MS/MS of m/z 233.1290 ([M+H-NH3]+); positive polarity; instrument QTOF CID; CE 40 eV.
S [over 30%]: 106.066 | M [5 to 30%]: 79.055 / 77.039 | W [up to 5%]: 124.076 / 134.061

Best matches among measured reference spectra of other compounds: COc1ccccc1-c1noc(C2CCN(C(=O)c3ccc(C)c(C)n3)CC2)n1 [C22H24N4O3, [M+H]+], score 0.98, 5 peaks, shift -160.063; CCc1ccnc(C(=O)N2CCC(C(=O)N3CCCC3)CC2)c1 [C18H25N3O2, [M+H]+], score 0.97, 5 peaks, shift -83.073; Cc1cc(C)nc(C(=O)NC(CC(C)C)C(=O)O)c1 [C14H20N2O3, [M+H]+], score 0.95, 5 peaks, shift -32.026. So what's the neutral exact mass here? 249.1477. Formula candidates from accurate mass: C13H19N3O2 (+2.2 ppm), C10H20FN3O3 (-2.4 ppm), C12H24ClNO2 (-5.2 ppm); 5 CHNOPSFCl formulas within 10 ppm. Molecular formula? C13H19N3O2. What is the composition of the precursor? C13H17N2O2+. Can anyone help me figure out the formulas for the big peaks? 106.066 C7H8N+, 77.039 C6H5+. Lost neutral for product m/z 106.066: C6H9NO2. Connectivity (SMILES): Cc1cnc(C(=O)N(C)C(C)(C)C(N)=O)c(C)c1. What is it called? 2-[1-(3,5-dimethylpyridin-2-yl)-N-methylformamido]-2-methylpropanamide.
